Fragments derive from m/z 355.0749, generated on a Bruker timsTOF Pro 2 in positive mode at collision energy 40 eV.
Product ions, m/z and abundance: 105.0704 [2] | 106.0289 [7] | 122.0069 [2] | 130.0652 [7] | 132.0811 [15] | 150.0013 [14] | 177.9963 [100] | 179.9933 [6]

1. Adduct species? [M+H]+
2. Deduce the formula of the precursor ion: C18H15N2O4S+
3. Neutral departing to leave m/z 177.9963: C10H11NO2
4. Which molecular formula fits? C18H14N2O4S
5. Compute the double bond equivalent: 13
6. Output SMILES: O=C(O)C1Cc2ccccc2CN1C(=O)c1csc(-c2ccoc2)n1
7. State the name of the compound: 2-[2-(furan-3-yl)-1,3-thiazole-4-carbonyl]-1,2,3,4-tetrahydroisoquinoline-3-carboxylic acid
